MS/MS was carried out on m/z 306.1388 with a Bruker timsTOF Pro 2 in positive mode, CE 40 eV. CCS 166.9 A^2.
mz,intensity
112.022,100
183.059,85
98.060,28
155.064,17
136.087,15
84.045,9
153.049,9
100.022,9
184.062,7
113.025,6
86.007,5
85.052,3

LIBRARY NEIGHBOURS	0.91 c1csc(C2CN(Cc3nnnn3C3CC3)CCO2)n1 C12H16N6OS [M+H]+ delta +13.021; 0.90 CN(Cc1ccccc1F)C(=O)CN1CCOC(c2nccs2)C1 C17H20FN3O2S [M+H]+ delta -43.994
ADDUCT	[M+H]+
CANDIDATE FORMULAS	C14H19N5OS (+1.6 ppm), C13H24ClN3OS (-4.4 ppm), C11H23N5OS2 (-9.4 ppm); 27 CHNOPSFCl formulas within 10 ppm
FORMULA	C14H19N5OS
FRAGMENTS	183.059 C8H11N2OS+, 155.064 C7H11N2S+, 136.087 C7H10N3+, 112.022 C5H6NS+, 98.060 C5H8NO+
SMILES	C1(n2c(C)nnc2CN2CCOC(c3nccs3)C2)CC1
